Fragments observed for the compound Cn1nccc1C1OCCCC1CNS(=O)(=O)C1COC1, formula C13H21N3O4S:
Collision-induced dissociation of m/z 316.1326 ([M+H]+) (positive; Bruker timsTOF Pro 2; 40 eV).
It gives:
strong (>30%): 167.1187 [C9H15N2O+]
medium (5-30%): 95.0608 [C5H7N2+] 97.0655 [C6H9O+] 121.0768 [C7H9N2+] 149.1086 [C9H13N2+] 179.1186 [C10H15N2O+]
weak (<5%): 133.0768 [C8H9N2+] 135.0923 [C8H11N2+]
